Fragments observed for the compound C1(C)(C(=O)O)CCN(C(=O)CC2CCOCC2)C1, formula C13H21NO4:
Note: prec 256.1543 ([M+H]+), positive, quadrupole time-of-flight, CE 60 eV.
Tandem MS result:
ProductMz	RA [%]	Ion
84.0810	100	C5H10N+
83.0493	42	C5H7O+
82.0652	24	C5H8N+
68.0495	14	C4H6N+
79.0543	13	C6H7+
67.0546	13	C5H7+
69.0574	9	C4H7N+
77.0387	7	C6H5+
81.0701	7	C6H9+
67.0416	5	C4H5N+
112.0767	4	C6H10NO+
80.0495	3	C5H6N+
CCS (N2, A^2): 156.4
